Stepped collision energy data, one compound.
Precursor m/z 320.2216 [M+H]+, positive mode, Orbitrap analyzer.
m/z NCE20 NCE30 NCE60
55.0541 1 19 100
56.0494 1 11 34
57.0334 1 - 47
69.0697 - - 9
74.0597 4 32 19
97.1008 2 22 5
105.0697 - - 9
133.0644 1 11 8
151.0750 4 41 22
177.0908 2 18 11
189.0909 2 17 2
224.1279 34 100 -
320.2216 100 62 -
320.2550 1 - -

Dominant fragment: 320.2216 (C19H30NO3+) at low energy, 55.0541 (C4H7+) at high energy.
FRAGMENTS: 224.1279 C12H18NO3+; 189.0909 C12H13O2+; 177.0908 C11H13O2+; 151.0750 C9H11O2+; 133.0644 C9H9O+; 97.1008 C7H13+; 74.0597 C3H8NO+; 57.0334 C3H5O+
FORMULA: C19H29NO3
SMILES: CCC(=O)c1ccc(OCC(O)CNC2CCCCCC2)cc1
